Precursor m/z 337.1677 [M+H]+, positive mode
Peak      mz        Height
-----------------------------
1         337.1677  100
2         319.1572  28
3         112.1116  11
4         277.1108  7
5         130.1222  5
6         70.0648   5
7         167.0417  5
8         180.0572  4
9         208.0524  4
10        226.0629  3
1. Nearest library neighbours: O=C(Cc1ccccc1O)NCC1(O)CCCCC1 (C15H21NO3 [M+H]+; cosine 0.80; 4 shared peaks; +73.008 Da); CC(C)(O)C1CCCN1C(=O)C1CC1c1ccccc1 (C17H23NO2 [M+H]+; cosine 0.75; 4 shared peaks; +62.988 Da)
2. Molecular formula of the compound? C18H25ClN2O2
3. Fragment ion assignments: 319.1572 C18H24ClN2O+, 277.1108 C15H18ClN2O+, 208.0524 C11H11ClNO+, 180.0572 C10H11ClN+, 130.1222 C7H16NO+, 112.1116 C7H14N+, 70.0648 C4H8N+
4. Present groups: amide; alcohol; aniline nitrogen; benzene ring; pyrrolidine; aryl chloride
5. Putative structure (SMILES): CC(O)CC1CCCN1C(=O)C1CCN(c2ccccc2Cl)C1
6. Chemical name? 1-{1-[1-(2-chlorophenyl)pyrrolidine-3-carbonyl]pyrrolidin-2-yl}propan-2-ol
7. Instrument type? Orbitrap ID-X
8. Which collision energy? NCE 20%
